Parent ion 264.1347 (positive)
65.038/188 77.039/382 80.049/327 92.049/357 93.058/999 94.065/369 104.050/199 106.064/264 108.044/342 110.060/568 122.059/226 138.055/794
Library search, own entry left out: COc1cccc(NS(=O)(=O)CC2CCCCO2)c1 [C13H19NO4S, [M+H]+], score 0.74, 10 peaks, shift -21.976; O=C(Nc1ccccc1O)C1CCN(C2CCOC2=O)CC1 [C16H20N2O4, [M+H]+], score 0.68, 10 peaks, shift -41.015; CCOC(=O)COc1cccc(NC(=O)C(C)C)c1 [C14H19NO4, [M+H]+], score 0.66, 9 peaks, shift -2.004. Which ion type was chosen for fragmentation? [M+H]+. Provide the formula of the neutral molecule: C13H17N3O3. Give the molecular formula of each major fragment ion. 138.055 C7H8NO2+; 110.060 C6H8NO+; 94.065 C6H8N+; 93.058 C6H7N+; 77.039 C6H5+. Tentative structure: Cc1ccc(OCc2nnc(C(C)C)o2)c(CO)n1. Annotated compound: (6-methyl-3-{[5-(propan-2-yl)-1,3,4-oxadiazol-2-yl]methoxy}pyridin-2-yl)methanol. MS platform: Bruker timsTOF Pro 2. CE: 60 eV. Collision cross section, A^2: 164.4.
